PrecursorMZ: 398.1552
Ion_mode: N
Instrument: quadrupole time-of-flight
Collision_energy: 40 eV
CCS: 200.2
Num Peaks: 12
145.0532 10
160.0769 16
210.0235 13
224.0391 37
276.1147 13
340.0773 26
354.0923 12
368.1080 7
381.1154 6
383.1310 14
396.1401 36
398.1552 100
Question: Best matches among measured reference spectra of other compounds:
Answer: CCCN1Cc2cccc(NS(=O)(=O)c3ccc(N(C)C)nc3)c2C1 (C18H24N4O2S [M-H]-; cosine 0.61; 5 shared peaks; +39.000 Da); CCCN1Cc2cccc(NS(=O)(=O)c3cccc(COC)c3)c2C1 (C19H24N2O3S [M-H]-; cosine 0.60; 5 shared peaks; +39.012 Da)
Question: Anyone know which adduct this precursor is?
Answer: [M-H]-
Question: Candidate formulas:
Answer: C21H25N3O3S (+2.0 ppm), C15H27F2N3O5S (-3.7 ppm), C11H20F3N9O4 (+8.6 ppm); 107 CHNOPSFCl formulas within 10 ppm
Question: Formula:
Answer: C21H25N3O3S
Question: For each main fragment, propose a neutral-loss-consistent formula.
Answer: 383.1310 C20H21N3O3S-, 340.0773 C17H14N3O3S-, 224.0391 C10H10NO3S-, 210.0235 C9H8NO3S-, 160.0769 C10H10NO-
Question: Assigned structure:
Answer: CCCN1Cc2cccc(NS(=O)(=O)c3ccc4c(c3)C(C)(C)C(=O)N4)c2C1
